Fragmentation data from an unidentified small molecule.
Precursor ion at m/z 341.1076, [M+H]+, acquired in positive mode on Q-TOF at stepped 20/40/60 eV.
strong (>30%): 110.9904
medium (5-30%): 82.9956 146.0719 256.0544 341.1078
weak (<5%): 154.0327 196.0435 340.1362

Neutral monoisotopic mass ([M+H]+): 341.1076 - 1.0073 = 340.1003 Da
Formula: C17H16N4O2S, +2.7 ppm, RDBE 12 (one of 90 candidates at 10 ppm).
The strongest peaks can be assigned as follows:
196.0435 C9H10NO2S+, loss of C8H7N3
146.0719 C8H8N3+, loss of C9H9NO2S
110.9904 C5H3OS+, loss of C12H14N4O
82.9956 C4H3S+, loss of C13H14N4O2
The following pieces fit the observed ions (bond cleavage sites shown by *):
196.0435 *C1COCCN1C(=O)c1ccsc1
146.0719 *c1ncnn1-c1ccccc1
110.9904 *C(=O)c1ccsc1
82.9956 *c1ccsc1
It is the C17H16N4O2S compound drawn as c1ccc(-n2ncnc2C2COCCN2C(=O)c2ccsc2)cc1.
